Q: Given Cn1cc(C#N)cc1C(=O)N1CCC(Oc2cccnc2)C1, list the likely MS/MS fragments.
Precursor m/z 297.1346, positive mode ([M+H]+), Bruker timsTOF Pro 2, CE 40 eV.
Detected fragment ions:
{68.050;0.03 78.034;0.07 96.045;1.00 105.045;0.10 133.040;0.75}
